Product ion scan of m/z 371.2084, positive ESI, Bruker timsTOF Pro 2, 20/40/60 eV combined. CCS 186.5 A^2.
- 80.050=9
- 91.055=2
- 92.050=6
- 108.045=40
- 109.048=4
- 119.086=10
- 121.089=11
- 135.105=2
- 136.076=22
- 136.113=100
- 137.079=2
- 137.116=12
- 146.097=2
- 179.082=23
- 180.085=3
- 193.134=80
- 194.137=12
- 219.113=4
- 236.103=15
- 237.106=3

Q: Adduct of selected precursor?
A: [M+H]+
Q: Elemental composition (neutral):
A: C20H26N4O3
Q: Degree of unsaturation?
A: 10
Q: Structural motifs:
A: amide; urea; benzene ring; pyridine
Q: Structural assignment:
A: CCOc1ncccc1CNC(=O)NCC(=O)Nc1c(C)cc(C)cc1C
